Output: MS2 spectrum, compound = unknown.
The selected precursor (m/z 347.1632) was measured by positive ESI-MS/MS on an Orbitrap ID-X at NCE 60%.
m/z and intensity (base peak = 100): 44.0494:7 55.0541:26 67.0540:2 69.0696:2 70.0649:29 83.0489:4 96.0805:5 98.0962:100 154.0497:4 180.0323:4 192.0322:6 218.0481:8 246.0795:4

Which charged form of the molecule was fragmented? [M+H]+. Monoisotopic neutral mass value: 346.1560. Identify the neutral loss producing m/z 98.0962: C12H12ClN3O. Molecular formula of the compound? C18H23ClN4O. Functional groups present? tertiary amine, pyridine, piperidine, aryl chloride. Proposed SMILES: Clc1cnc2nc(NC3CCN(CC4CCOC4)CC3)ccc2c1.
